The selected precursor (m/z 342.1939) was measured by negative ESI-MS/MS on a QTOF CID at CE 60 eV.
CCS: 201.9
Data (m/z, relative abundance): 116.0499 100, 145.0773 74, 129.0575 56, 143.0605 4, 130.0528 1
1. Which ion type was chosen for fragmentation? [M-H]-
2. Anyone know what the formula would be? C18H25N5O2
3. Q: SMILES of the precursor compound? c12ccccc1[nH]c(CNC(=O)NC1CCN(CC(=O)NC)CC1)c2
4. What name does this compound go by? 2-[4-({[(1H-indol-2-yl)methyl]carbamoyl}amino)piperidin-1-yl]-N-methylacetamide
